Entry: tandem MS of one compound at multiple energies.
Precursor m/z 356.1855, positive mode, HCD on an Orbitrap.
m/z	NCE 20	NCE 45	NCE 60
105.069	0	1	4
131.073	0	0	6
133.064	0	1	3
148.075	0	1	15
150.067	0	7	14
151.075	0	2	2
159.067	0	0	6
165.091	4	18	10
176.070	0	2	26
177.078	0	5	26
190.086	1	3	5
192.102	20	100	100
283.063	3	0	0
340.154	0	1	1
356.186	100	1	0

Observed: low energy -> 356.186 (C21H26NO4+) base peak; high energy -> 192.102 (C11H14NO2+) base peak.
Adduct: [M+H]+
Fragments: 192.102 C11H14NO2+; 177.078 C10H11NO2+; 176.070 C10H10NO2+; 165.091 C10H13O2+; 150.067 C9H10O2+; 148.075 C9H10NO+
Formula: C21H25NO4
Class: Alkaloids and derivatives / Protoberberine alkaloids and derivatives
Smiles: COc1cc2c(cc1OC)C1Cc3ccc(OC)c(OC)c3CN1CC2
Name: Rotundine
